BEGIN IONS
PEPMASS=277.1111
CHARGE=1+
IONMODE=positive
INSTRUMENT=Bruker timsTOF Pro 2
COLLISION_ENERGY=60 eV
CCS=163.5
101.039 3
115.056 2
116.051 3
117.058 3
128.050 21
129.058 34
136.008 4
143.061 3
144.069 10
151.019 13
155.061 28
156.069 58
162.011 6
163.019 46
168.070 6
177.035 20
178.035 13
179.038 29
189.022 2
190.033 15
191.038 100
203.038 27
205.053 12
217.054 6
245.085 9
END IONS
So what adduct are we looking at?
[M+H]+
Elemental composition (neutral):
C15H17ClN2O
Tentative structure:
OCC1CCN(c2ccnc3cc(Cl)ccc23)CC1
Name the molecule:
[1-(7-chloroquinolin-4-yl)piperidin-4-yl]methanol
